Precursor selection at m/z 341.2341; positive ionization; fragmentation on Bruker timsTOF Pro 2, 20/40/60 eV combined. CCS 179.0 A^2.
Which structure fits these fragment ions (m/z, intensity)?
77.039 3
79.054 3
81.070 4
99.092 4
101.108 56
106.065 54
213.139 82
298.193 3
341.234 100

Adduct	[M+H]+
Neutral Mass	340.2263
Diagnostic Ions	77.039 = phenyl
Formula	C20H28N4O
Smiles	CN1CCN(C(=O)Cc2ccc(NC3CCCC(C#N)C3)cc2)CC1
